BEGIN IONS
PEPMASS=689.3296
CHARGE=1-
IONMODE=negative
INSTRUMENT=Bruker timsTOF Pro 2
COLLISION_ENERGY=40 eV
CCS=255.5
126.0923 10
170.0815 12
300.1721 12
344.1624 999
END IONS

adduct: [2M-H]-
neutral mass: 345.1689
formula: C18H23N3O4
precursor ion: C36H45N6O8-
smiles: C(=O)(O)CN1CCCCC(N2CCN(c3ccccc3)C(=O)C2)C1=O
